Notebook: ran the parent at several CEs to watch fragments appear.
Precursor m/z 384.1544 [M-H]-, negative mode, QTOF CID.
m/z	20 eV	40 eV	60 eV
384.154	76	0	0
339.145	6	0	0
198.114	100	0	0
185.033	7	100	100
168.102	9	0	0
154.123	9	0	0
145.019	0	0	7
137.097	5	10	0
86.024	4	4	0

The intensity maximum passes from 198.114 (C10H16NO3-) at low energy to 185.033 (C8H4F3N2-) at high energy.
Question: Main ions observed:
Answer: 198.114 C10H16NO3-; 185.033 C8H4F3N2-; 137.097 C9H13O-
Question: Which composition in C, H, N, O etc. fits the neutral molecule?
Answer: C18H22F3N3O3
Question: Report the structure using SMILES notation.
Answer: n1c(C(F)(F)F)c(C(=O)NC(CO)C(O)C2CCCCC2)n2ccccc12
